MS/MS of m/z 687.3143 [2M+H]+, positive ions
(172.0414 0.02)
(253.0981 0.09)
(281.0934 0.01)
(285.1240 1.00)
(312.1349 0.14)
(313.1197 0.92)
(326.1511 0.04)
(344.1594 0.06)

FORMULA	C18H21N3O4
SMILES	CNC(=O)C1(COC)CCCN1C(=O)c1cc2ccccc2c(=O)[nH]1
INSTRUMENT	Bruker timsTOF Pro 2
COLLISION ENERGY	40 eV
CCS	250.3
